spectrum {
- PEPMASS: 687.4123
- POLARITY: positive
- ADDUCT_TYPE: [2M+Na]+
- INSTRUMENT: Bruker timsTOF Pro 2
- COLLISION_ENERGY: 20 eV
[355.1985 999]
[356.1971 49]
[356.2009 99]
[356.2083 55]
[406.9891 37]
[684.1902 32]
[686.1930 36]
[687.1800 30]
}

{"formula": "C19H28N2O3"}
